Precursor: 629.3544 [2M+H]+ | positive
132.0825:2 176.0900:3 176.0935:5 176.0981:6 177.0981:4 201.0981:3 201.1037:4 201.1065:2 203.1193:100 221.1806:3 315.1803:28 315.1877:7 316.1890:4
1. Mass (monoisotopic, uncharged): 314.1743
2. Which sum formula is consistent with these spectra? C17H22N4O2
3. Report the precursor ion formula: C34H45N8O4+
4. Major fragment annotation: 315.1803 C17H23N4O2+, 203.1193 C12H15N2O+, 201.1037 C12H13N2O+
5. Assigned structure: CC(=O)N1CCc2cc(NC(C)c3nc(C(C)C)no3)ccc21
6. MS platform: Bruker timsTOF Pro 2
7. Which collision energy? 40 eV
8. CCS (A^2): 252.0
